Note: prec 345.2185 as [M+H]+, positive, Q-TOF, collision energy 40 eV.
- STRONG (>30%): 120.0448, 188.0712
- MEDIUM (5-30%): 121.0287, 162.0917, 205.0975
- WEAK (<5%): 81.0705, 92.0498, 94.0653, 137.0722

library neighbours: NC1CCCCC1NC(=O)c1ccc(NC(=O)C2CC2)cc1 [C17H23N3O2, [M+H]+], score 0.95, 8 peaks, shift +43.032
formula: C20H28N2O3
smiles: CC(C)OC1CCC(NC(=O)c2ccc(NC(=O)C3CC3)cc2)CC1
